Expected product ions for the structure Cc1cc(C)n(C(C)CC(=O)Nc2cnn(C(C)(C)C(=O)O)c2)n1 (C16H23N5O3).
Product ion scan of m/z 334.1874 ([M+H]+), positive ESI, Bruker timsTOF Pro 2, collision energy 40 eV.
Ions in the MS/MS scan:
69.0339 40 C4H5O+
82.0403 23 C3H4N3+
84.0558 40 C3H6N3+
97.0767 582 C5H9N2+
110.0357 33 C4H4N3O+
123.0922 146 C7H11N2+
124.0878 68 C6H10N3+
134.0719 62 C7H8N3+
140.0827 20 C6H10N3O+
152.0826 516 C7H10N3O+
165.1033 167 C9H13N2O+
168.0777 79 C7H10N3O2+
192.1139 999 C10H14N3O+
220.1083 57 C11H14N3O2+
238.1194 63 C11H16N3O3+
